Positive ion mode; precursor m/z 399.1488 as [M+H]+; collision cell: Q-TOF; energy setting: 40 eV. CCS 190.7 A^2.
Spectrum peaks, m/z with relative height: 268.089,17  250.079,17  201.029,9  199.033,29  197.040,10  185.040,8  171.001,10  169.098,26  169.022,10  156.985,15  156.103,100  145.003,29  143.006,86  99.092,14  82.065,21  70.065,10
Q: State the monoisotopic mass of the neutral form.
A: 398.1409
Q: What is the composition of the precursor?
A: C19H25ClFN2O4+
Q: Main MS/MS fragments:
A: 199.033 C10H9ClFO+, 169.098 C8H13N2O2+, 156.103 C8H14NO2+, 143.006 C7H5ClF+, 82.065 C5H8N+
Q: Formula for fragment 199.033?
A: C10H9ClFO+
Q: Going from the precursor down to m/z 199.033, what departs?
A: C9H16N2O3
Q: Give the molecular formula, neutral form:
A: C19H24ClFN2O4
Q: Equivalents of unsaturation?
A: 8
Q: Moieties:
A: ester; lactam; methoxy; secondary amine; benzene ring; aryl fluoride; aryl chloride
Q: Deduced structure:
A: COC(=O)CCN1CCCC(NC2CCOC2c2ccc(Cl)c(F)c2)C1=O
